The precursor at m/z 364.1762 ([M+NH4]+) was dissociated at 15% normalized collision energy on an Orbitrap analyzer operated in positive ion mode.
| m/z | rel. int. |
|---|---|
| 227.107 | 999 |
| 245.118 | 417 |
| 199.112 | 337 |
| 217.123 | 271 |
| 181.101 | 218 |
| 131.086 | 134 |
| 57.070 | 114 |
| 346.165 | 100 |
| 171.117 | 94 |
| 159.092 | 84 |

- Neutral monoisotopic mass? 346.1416
- What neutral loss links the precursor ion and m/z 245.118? C4H9NO3
- From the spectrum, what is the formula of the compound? C19H22O6
- What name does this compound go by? Cynaropicrin
- Annotation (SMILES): C=C(CO)C(=O)OC1CC(=C)C2CC(O)C(=C)C2C2OC(=O)C(=C)C12
- Has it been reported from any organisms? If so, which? Centaurea solstitialis, Psephellus bellus, Saussurea salicifolia and 51 more
